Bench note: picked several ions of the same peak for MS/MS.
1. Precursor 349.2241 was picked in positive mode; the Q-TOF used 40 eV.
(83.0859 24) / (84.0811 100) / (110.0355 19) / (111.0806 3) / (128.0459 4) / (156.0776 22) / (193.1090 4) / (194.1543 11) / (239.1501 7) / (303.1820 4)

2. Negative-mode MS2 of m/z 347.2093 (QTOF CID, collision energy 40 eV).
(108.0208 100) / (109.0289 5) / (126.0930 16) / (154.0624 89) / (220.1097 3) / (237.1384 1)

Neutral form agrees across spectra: 348.2168 from 349.2241 as [M+H]+; 348.2166 from 347.2093 as [M-H]-.
Question: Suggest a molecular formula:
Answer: C18H28N4O3
Question: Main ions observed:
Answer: from the [M+H]+ precursor, 194.1543 C12H20NO+; 156.0776 C6H10N3O2+; 110.0355 C4H4N3O+; 84.0811 C5H10N+; 83.0859 C6H11+
Question: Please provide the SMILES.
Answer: CCOC(=O)c1c[nH]n(C2CCN(C(=O)CC3CCCC3)CC2)c1=N
Question: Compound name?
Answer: ethyl 2-[1-(2-cyclopentylacetyl)piperidin-4-yl]-3-imino-2,3-dihydro-1H-pyrazole-4-carboxylate
